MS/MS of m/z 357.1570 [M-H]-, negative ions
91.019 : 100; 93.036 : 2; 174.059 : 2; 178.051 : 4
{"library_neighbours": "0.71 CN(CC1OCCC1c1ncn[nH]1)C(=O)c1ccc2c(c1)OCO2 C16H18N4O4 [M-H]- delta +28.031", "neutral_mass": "358.1641", "formula": "C18H22N4O4", "smiles": "c1(C(=O)NC2CCCCC2Cc2n[nH]c(=O)n2C)cccc2c1OCO2", "instrument": "Bruker timsTOF Pro 2", "collision_energy": "60 eV", "ccs": "193.2"}
